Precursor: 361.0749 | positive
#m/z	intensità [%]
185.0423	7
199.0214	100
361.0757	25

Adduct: [M+Na]+
Formula: C12H18O11
Precursor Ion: C12H18NaO11+
Neutral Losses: C6H10O5 (an anhydrohexose) to 199.0214
Rdbe: 4
Class: Lipids and lipid-like molecules > Fatty Acyls > Fatty acyl glycosides
Np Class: Carbohydrates; Saccharides; Monosaccharides
Smiles: O=C1OC(C(O)CO)C(O)=C1OC1OC(CO)C(O)C(O)C1O
Name: ascorbyl glucoside
Reported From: Lycium barbarum
Instrument: Orbitrap ID-X
Collision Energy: merged NCE 20/30/60
